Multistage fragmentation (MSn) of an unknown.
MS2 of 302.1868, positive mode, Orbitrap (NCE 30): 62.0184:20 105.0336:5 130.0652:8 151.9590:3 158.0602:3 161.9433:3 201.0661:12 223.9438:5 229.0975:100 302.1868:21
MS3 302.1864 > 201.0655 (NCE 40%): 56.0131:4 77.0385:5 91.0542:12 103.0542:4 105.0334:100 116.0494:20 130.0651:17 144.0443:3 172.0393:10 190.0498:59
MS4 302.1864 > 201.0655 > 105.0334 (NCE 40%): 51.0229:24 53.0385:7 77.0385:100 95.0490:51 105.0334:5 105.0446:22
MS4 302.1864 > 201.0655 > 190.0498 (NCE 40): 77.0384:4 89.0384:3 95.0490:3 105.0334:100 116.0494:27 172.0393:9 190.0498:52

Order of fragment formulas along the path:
C17H24N3O2+ -(C6H15N)-> C11H9N2O2+
ADDUCT	[M+H]+
FORMULA	C17H23N3O2
SMILES	CCN(CC)CCCNC(=O)c1cc(-c2ccccc2)on1
